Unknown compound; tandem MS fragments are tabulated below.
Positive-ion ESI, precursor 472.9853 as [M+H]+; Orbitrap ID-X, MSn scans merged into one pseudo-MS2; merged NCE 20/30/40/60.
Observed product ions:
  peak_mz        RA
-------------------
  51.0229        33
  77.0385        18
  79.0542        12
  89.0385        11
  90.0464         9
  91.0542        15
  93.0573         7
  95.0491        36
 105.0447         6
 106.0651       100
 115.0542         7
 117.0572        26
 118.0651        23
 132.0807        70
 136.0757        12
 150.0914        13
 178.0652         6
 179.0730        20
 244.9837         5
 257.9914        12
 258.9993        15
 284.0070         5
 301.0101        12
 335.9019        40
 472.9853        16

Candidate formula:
C21H18Br2N2O
Compound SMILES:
OC(CNc1ccccc1)Cn1c2ccc(Br)cc2c2cc(Br)ccc21
Give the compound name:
P7C3
